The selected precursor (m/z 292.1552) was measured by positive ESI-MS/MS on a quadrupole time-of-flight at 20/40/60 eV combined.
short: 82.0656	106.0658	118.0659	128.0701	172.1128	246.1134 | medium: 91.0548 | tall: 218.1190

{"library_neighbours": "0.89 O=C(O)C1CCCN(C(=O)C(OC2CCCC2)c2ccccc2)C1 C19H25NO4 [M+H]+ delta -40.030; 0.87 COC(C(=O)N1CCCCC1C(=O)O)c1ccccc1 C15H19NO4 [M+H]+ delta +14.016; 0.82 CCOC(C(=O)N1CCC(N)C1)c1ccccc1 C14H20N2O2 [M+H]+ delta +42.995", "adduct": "[M+H]+", "candidate_formulas": "C9H21N7O2S (+0.6 ppm), C16H21NO4 (+3.0 ppm), C14H26FNS2 (-3.9 ppm), C9H18FN7O3 (+8.3 ppm), C13H25NO4S (-8.6 ppm); 18 CHNOPSFCl formulas within 10 ppm", "formula": "C16H21NO4", "precursor_ion": "C16H22NO4+", "fragments": "246.1134 C14H16NO3+, 218.1190 C13H16NO2+, 91.0548 C7H7+", "neutral_losses": "C2H6O (ethanol) to 246.1134", "diagnostic_ions": "91.0548 = benzyl/tropylium", "rdbe": "7", "name": "1-(2-ethoxy-2-phenylacetyl)piperidine-4-carboxylic acid", "smiles": "CCOC(C(=O)N1CCC(C(=O)O)CC1)c1ccccc1"}
